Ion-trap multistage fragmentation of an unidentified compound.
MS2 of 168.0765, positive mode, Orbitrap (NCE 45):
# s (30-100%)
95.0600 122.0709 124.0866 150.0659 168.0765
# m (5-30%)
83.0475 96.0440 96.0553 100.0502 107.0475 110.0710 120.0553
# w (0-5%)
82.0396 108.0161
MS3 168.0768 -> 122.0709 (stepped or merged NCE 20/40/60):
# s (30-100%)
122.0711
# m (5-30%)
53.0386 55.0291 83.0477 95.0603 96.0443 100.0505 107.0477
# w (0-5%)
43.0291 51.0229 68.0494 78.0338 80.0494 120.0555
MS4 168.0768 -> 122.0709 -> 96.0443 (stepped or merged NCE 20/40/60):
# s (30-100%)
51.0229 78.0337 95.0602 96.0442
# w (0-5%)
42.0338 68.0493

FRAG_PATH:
C7H10N3O2+ -(CH2O2)-> C6H8N3+
1. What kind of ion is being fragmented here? [M+H]+
2. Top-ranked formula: C7H9N3O2
3. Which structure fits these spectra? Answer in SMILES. O=C(O)C1CCc2nncn2C1
